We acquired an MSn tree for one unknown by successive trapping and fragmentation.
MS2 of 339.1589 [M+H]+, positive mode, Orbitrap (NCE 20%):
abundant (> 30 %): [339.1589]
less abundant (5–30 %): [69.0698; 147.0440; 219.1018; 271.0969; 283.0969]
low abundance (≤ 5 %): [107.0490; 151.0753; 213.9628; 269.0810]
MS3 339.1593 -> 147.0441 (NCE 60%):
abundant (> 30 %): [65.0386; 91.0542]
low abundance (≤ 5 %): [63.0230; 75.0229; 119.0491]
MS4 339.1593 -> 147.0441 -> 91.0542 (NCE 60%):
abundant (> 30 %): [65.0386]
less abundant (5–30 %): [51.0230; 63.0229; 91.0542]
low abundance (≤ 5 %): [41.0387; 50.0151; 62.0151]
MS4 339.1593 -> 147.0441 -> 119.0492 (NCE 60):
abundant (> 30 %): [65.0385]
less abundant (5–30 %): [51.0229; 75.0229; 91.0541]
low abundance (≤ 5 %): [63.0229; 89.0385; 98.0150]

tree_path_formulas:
C21H23O4+ -(C12H16O2)-> C9H7O2+ -(C2O2)-> C7H7+
C21H23O4+ -(C12H16O2)-> C9H7O2+ -(CO)-> C8H7O+
formula	C21H22O4
np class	Shikimates and Phenylpropanoids / Flavonoids
smiles	COc1cc2c(cc1CC=C(C)C)C(=O)CC(c1ccc(O)cc1)O2
name	Bavachinin
reported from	Cullen corylifolium
